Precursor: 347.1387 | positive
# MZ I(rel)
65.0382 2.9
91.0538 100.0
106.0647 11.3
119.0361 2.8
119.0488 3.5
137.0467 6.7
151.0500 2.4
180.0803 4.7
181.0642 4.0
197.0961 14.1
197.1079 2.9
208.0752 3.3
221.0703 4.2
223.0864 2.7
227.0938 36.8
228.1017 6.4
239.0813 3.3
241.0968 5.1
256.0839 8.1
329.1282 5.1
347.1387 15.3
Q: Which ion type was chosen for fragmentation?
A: [M+H]+
Q: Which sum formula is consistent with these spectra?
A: C21H18N2O3
Q: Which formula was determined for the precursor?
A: C21H19N2O3+
Q: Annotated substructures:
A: carboxylic acid; aniline nitrogen; benzene ring
Q: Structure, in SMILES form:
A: O=C(O)c1ccccc1NN=Cc1ccccc1OCc1ccccc1
Q: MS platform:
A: Orbitrap ID-X
Q: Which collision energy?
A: stepped or merged NCE 15/20/60
